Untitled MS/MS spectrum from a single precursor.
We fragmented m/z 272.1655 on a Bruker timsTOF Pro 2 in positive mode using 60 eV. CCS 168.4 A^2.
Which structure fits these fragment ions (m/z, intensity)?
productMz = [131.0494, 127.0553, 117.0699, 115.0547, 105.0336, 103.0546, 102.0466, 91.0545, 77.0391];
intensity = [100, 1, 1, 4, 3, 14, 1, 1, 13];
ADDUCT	[M+H]+
FORMULA	C17H21NO2
SMILES	O=C(CCc1cc2ccccc2o1)NC1CCCCC1
